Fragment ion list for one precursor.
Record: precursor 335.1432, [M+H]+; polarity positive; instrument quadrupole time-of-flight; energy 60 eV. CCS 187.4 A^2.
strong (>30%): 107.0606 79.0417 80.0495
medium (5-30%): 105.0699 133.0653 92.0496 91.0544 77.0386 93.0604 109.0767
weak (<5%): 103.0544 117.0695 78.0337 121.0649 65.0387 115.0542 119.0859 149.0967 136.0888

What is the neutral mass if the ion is [M+H]+? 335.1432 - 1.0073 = 334.1359 Da.
formula_candidates=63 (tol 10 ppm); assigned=C17H22N2O3S; error=+2.4 ppm; rdbe=8
Interpreting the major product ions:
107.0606 C6H7N2+, loss of C11H16O3S
105.0699 C8H9+, loss of C9H14N2O3S
92.0496 C6H6N+, loss of C11H17NO3S
91.0544 C7H7+, loss of C10H16N2O3S; benzyl/tropylium
80.0495 C5H6N+, loss of C12H17NO3S
79.0417 C5H5N+, loss of C12H18NO3S
77.0386 C6H5+, loss of C11H18N2O3S; phenyl
Portions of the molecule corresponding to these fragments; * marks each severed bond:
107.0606 *NCc1cccnc1
92.0496 *Cc1cccnc1
80.0495 *c1cccnc1
79.0417 *c1cccnc1
The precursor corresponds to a C17H22N2O3S species with structure COc1cc(C)c(C(C)C)cc1S(=O)(=O)NCc1cccnc1.
